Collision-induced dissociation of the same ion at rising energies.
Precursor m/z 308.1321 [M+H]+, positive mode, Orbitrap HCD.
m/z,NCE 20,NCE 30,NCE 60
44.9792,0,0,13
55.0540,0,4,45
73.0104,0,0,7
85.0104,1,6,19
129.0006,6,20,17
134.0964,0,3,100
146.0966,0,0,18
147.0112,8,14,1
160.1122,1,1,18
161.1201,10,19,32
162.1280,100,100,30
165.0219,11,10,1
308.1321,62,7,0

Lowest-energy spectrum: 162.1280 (C11H16N+) on top. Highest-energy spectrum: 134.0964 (C9H12N+) on top.
fragments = 162.1280 C11H16N+; 161.1201 C11H15N+; 160.1122 C11H14N+; 147.0112 C5H7O3S+; 146.0966 C10H12N+; 134.0964 C9H12N+; 129.0006 C5H5O2S+; 55.0540 C4H7+
formula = C16H21NO3S
smiles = Cc1cc(C)c2c(c1)N(C(=O)C1CCS(=O)(=O)C1)CCC2
